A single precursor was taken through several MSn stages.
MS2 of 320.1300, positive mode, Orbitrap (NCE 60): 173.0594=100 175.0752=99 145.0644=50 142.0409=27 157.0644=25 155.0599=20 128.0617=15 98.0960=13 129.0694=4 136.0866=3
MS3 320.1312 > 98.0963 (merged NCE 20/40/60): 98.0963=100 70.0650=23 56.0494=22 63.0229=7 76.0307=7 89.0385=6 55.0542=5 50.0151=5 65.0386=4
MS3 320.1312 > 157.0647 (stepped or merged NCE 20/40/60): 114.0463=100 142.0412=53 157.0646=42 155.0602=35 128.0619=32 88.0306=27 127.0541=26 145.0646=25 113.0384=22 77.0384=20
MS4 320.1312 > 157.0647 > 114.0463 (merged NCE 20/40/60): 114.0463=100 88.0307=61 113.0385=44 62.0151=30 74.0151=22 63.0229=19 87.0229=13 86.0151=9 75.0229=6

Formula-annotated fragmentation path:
C17H22NO3S+ -(C11H10O3S)-> C6H12N+
C17H22NO3S+ -(C6H13NO2S)-> C11H9O+ -(C2H3O)-> C9H6+
adduct: [M+H]+
formula: C17H21NO3S
smiles: COc1ccc(S(=O)(=O)N2CCCC(C)C2)c2ccccc12
